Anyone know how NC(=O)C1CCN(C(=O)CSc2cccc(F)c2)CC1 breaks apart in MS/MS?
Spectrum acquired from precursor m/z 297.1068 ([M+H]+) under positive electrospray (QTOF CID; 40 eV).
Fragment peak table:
INTENSE	84.0807 [C5H10N+] 112.0760 [C6H10NO+] 141.0173 [C7H6FS+] 148.0760
MODERATE	77.0385 [C6H5+] 79.0542 [C6H7+] 82.0651 [C5H8N+] 94.0655 [C6H8N+] 106.0653 [C7H8N+] 107.0496 [C7H7O+] 129.1025 [C6H13N2O+]
FAINT	68.0494 [C4H6N+] 120.0806 [C8H10N+] 138.0378 143.0127
